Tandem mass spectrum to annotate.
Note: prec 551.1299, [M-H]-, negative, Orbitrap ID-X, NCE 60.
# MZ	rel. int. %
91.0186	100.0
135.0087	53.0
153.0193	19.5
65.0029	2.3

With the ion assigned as [M-H]-, the free molecule has mass 551.1299 + 1.0073 = 552.1372.
formula_candidates=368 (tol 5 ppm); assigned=C28H23ClF2N4O4; error=-0.7 ppm; rdbe=18
So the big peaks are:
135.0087 C7H3O3-, loss of C21H19ClF2N4O
91.0186 C6H3O-, loss of C22H19ClF2N4O3
Substructure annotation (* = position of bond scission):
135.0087 *C(=O)c1ccc(O)cc1O
ID: Cc1cnc(Cl)nc1-c1ccc(N(Cc2ccc(CNC(=O)C(F)F)cc2)C(=O)c2ccc(O)cc2O)cc1  FORMULA: C28H23ClF2N4O4
